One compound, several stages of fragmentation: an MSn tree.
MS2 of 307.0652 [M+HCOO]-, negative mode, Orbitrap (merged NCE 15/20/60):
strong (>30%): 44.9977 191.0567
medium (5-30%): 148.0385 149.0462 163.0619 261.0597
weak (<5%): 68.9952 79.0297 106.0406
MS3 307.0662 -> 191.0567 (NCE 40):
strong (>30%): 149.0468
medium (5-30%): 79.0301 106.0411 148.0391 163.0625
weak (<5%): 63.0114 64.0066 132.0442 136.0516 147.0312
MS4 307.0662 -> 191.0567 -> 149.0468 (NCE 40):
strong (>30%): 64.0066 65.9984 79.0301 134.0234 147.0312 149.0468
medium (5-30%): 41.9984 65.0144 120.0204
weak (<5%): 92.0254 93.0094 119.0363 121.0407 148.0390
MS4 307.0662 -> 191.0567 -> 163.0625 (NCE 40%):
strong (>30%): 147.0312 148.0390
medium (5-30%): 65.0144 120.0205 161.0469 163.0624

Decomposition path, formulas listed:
C10H10F3N4O4- -(C2H3F3O2)-> C8H7N4O2- -(C2H2O)-> C6H5N4O-
C10H10F3N4O4- -(C2H3F3O2)-> C8H7N4O2- -(CO)-> C7H7N4O-
Formula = C9H9F3N4O2
Smiles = Cn1ncc2c(=O)n(CC(O)C(F)(F)F)cnc21
